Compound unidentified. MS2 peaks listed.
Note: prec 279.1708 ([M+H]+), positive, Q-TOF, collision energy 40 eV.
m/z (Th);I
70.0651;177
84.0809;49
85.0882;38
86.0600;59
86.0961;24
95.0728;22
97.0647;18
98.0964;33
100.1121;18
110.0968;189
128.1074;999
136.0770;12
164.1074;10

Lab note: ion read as [M+H]+, so M = 279.1708 - 1.0073 = 278.1635 Da.
Taking C15H22N2O3 from the 12 candidates at 10 ppm (+1.7 ppm error, RDBE 6).
Main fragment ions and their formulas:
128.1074 C7H14NO+, loss of C8H9NO2
110.0968 C7H12N+, loss of C8H11NO3
98.0964 C6H12N+, loss of C9H11NO3
86.0600 C4H8NO+, loss of C11H15NO2
85.0882 C5H11N+, loss of C10H12NO3
84.0809 C5H10N+, loss of C10H13NO3
70.0651 C4H8N+, loss of C11H15NO3
Which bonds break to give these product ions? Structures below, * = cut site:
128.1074 *CN1CC(C)OC(C)C1
Matched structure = 2-(2,6-dimethylmorpholin-4-yl)-N-(3-methoxyphenyl)acetamide, C15H22N2O3, COc1cccc(NC(=O)CN2CC(C)OC(C)C2)c1
